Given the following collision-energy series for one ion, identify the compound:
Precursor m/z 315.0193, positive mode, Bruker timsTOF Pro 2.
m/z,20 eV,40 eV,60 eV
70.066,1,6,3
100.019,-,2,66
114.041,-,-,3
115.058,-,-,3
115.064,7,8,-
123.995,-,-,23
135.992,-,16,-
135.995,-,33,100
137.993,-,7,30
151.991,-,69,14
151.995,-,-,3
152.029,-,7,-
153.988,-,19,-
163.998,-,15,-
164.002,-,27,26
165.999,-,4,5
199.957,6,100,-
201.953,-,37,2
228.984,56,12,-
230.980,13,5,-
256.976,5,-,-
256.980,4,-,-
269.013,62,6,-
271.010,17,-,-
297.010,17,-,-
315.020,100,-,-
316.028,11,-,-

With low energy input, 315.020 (C12H12ClN2O4S+) is the prominent product ion; with high energy input, 135.995 (C7H3ClN+) is.
{"adduct": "[M+H]+", "fragments": "297.010 C12H10ClN2O3S+, 269.013 C11H10ClN2O2S+, 228.984 C8H6ClN2O2S+, 199.957 C7H3ClNO2S+, 135.995 C7H3ClN+, 100.019 C7H2N+", "formula": "C12H11ClN2O4S", "smiles": "C(C=C)N(CC(=O)O)S(=O)(=O)c1ccc(Cl)cc1C#N"}
